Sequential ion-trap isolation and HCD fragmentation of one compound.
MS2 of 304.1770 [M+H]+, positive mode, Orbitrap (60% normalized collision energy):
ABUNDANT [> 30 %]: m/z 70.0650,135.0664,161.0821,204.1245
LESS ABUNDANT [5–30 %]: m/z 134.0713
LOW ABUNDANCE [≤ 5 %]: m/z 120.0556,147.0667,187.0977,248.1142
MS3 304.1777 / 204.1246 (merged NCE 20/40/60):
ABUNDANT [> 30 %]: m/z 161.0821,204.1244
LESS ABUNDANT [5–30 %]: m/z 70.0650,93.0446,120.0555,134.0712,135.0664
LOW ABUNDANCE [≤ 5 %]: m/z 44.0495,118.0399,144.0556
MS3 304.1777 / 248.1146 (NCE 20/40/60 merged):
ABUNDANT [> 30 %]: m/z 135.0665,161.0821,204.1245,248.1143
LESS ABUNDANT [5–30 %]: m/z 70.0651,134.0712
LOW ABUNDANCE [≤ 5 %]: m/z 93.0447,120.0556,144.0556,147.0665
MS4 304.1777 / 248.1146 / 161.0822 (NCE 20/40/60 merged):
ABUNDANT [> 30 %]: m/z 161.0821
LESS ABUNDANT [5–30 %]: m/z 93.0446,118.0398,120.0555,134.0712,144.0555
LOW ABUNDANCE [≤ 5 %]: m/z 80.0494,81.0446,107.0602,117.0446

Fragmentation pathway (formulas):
C15H22N5O2+, minus C5H8O2 gives C10H14N5+
C15H22N5O2+, minus C4H8 gives C11H14N5O2+, minus C3H5NO2 gives C8H9N4+
Formula: C15H21N5O2
Smiles: CC(C)(C)OC(=O)N1CCN(c2ncnc3cc[nH]c23)CC1
